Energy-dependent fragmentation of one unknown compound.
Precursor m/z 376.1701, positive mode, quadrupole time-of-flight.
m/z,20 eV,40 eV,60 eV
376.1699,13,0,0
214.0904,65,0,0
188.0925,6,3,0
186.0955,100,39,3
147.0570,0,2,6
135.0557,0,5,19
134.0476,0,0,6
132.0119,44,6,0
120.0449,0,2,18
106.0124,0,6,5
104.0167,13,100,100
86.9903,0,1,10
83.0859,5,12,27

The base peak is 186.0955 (C9H16NOS+) when the collision energy is low and 104.0167 (C3H6NOS+) when it is high.
Adduct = [M+H]+
Fragments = 186.0955 C9H16NOS+; 135.0557 C7H7N2O+; 104.0167 C3H6NOS+; 83.0859 C6H11+
Formula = C19H25N3O3S
Smiles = CCOc1ccccc1-c1noc(CSCC(=O)NC2CCCCC2)n1
